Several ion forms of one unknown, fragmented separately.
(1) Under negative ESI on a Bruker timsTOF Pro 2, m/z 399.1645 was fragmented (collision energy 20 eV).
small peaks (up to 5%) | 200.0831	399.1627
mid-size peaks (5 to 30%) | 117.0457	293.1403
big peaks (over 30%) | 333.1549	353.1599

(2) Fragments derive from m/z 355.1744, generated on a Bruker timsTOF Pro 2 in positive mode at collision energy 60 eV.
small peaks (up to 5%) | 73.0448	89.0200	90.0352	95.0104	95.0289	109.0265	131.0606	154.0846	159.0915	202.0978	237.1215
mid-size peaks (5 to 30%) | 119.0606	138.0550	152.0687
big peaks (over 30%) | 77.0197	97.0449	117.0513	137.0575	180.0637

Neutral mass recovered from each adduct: 354.1663 from 399.1645 as [M+HCOO]-; 354.1671 from 355.1744 as [M+H]+.
Give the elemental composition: C17H21F3N4O. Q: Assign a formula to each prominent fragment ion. from the [M+HCOO]- precursor, 353.1599 C17H20F3N4O-; 293.1403 C17H17N4O-; 117.0457 C7H5N2-. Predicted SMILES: O=C(NCCCn1cnc2ccccc21)N1CCCC(C(F)(F)F)C1.
